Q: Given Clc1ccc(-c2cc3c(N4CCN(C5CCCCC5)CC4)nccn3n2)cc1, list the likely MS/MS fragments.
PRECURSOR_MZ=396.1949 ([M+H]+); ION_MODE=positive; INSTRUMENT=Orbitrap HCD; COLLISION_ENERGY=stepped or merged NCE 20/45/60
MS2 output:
high (> 30 %): 271.0744 [C14H12ClN4+]	396.1944 [C22H27ClN5+]
mid (5–30 %): 55.0542 [C4H7+]	70.0649 [C4H8N+]	134.0712	297.0903 [C16H14ClN4+]
low (≤ 5 %): 83.0853 [C6H11+]	126.1274 [C8H16N+]	314.1167 [C16H17ClN5+]
